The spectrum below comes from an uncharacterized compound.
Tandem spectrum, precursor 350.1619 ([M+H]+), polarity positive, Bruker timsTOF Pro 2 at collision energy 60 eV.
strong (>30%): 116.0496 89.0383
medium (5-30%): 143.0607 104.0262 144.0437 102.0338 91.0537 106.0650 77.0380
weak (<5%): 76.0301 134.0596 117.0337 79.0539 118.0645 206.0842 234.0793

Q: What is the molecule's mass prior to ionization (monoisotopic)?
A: 349.1539
Q: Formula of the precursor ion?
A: C19H20N5O2+
Q: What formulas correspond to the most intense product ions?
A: 144.0437 C9H6NO+; 143.0607 C9H7N2+; 116.0496 C8H6N+; 102.0338 C7H4N+; 89.0383 C7H5+
Q: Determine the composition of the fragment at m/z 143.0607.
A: C9H7N2+
Q: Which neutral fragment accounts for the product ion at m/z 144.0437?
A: C10H14N4O
Q: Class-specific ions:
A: 77.0380 = phenyl
Q: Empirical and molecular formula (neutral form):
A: C19H19N5O2
Q: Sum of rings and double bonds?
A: 13
Q: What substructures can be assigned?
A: amide; benzene ring
Q: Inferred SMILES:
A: CCNC(=O)c1ccc(NC(=O)c2ccccc2-n2ccnn2)c(C)c1
